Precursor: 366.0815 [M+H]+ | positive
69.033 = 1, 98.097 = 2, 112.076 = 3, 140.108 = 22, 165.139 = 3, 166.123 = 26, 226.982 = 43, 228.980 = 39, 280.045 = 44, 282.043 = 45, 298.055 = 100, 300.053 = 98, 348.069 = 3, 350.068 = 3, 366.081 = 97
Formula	C16H20BrN3O2
Fragments	298.055 C12H17BrN3O+, 280.045 C12H15BrN3+, 226.982 C8H8BrN2O+
Smiles	CC1(C)CN(C(=O)C2CC2)CCN1C(=O)c1ccc(Br)cn1
Instrument	Bruker timsTOF Pro 2
Collision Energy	20 eV
Ccs	181.3
